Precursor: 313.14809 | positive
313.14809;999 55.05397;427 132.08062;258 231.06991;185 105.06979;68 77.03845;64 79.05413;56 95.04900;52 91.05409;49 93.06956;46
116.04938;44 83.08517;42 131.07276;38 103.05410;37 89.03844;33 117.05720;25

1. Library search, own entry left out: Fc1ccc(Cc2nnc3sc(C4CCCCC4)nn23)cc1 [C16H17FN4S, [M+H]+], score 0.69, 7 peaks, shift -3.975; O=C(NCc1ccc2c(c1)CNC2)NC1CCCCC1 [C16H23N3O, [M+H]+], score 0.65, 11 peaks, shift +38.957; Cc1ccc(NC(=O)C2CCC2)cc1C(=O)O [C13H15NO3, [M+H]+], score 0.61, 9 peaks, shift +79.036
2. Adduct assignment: [M+H]+
3. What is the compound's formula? C17H20N4S
4. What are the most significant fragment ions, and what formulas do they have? 231.06991 C11H11N4S+; 105.06979 C8H9+; 91.05409 C7H7+; 77.03845 C6H5+; 55.05397 C4H7+
5. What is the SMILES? Cc1cc(C)cc(-c2nnc3sc(C4CCCCC4)nn23)c1
6. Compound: 6-cyclohexyl-3-(3,5-dimethylphenyl)[1,2,4]triazolo[3,4-b][1,3,4]thiadiazole
7. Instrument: Orbitrap ID-X, MSn scans merged into one pseudo-MS2
8. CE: merged NCE 20/40/60
